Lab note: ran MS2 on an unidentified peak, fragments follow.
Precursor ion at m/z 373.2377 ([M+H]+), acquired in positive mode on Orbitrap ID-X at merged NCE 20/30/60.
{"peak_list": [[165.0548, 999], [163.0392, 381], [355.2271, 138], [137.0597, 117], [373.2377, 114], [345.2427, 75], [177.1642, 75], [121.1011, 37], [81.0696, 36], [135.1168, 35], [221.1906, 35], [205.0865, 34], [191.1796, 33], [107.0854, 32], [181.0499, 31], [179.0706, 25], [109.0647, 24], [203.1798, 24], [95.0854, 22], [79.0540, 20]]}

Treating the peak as [M+H]+ leaves a neutral of 373.2377 - 1.0073 = 372.2304 Da.
Tolerance 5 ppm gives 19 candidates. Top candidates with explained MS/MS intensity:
C16H32N6O2S -0.9 ppm, 100%
C23H32O4 +1.0 ppm, 100%
C21H34F2OS +1.6 ppm, 95%
C18H33ClN4O2 +3.3 ppm, 99%
Candidate C23H32O4 preferred (+1.0 ppm, RDBE 8); candidates such as C16H32N6O2S achieve the same coverage only with more heteroatom kinds.
Product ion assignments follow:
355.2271 C23H31O3+, loss of water (H2O)
345.2427 C22H33O3+, loss of carbon monoxide (CO)
165.0548 C9H9O3+, loss of C14H24O
163.0392 C9H7O3+, loss of C14H26O
137.0597 C8H9O2+, loss of C15H24O2
Fragment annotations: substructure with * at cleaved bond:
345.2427 *c1c(C)cc(O)c(CC=C(C)CCC2(C)C(C)CCC(=O)C2C)c1O
165.0548 *Cc1c(O)cc(C)c(C=O)c1O
163.0392 *Cc1c(O)cc(C)c(C=O)c1O
137.0597 *Cc1c(O)cc(C)c(*)c1O
Thus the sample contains LL-Z1272.Episilon (C23H32O4), drawn as CC(=CCc1c(O)cc(C)c(C=O)c1O)CCC1(C)C(C)CCC(=O)C1C.
Which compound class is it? Organic oxygen compounds > Organooxygen compounds > Carbonyl compounds
